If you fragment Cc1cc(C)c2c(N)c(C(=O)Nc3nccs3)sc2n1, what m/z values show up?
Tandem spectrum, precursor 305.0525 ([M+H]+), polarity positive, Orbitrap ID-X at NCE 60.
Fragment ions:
strong (>30%): 177.048 [C9H9N2S+] 205.043 [C10H9N2OS+] 150.037
medium (5-30%): 179.064 [C9H11N2S+] 101.017 [C3H5N2S+] 133.076 126.996 [C4H3N2OS+] 152.053
weak (<5%): 123.026
